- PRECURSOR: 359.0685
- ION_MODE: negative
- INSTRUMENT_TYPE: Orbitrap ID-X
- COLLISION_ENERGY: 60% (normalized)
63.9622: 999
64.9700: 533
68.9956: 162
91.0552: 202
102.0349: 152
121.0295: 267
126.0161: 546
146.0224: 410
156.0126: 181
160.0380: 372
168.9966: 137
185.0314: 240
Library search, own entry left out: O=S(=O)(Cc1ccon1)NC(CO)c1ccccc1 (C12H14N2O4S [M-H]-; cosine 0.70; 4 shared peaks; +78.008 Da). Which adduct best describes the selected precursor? [M-H]-. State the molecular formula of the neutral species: C15H15F3N2O3S. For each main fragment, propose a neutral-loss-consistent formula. 126.0161 C6H2F2N-; 64.9700 HO2S-; 63.9622 O2S-. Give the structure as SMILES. COCc1ccccc1S(=O)(=O)NCc1cccc(C(F)(F)F)n1.
